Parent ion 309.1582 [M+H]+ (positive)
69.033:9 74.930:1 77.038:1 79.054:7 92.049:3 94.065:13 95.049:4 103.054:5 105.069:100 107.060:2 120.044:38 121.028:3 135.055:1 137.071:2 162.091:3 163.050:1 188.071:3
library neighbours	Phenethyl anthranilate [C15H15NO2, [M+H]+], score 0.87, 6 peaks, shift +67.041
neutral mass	308.1525
formula	C19H20N2O2
groups	amide, benzene ring
smiles	CC(NC(=O)c1ccc(NC(=O)C2CC2)cc1)c1ccccc1
name	4-[(cyclopropylcarbonyl)amino]-N-(1-phenylethyl)benzamide
instrument	Orbitrap ID-X
collision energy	NCE 60%
